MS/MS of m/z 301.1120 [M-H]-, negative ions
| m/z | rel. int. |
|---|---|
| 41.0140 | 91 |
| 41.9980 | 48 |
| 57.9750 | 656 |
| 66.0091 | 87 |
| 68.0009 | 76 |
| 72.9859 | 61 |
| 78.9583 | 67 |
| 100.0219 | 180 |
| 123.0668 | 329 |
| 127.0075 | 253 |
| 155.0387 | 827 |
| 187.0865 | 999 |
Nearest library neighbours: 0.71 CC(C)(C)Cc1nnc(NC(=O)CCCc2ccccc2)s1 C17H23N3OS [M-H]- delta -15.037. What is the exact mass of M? 302.1201. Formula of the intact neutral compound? C15H18N4OS. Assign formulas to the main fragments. 155.0387 C5H7N4S-, 127.0075 C3H3N4S-, 123.0668 C5H7N4-, 66.0091 C2N3-, 41.9980 CNO-. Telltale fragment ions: 41.9980 = cyanate. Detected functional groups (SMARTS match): amide; thioether; benzene ring. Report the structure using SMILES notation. CCC(C(=O)Nc1nnc2n1CCCS2)c1ccccc1. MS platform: Orbitrap ID-X. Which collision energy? NCE 60.
